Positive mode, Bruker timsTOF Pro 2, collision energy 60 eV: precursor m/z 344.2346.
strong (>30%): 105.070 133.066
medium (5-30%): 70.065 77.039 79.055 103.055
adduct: [M+H]+
formula: C20H29N3O2
smiles: CCc1ccc(C(=O)N2CCCC(CNC(=O)C3CCCN3)C2)cc1
